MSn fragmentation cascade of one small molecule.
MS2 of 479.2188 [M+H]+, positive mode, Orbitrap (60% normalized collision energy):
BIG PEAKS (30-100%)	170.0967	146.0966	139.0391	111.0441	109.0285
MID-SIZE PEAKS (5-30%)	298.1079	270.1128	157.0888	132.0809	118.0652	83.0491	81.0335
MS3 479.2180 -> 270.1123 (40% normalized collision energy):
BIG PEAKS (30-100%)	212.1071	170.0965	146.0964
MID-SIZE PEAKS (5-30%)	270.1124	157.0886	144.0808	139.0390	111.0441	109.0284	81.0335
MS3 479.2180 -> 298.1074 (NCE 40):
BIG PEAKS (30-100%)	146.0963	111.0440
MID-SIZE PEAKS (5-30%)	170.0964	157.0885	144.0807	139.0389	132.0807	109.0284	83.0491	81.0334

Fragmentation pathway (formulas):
C27H31N2O6+ -(C11H15NO3)-> C16H16NO3+
C27H31N2O6+ -(C10H15NO2)-> C17H16NO4+
Based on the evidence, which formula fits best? C27H30N2O6. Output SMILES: COc1cc(CCNC(=O)COc2coc(CN3c4ccccc4CC3C)cc2=O)ccc1OC.
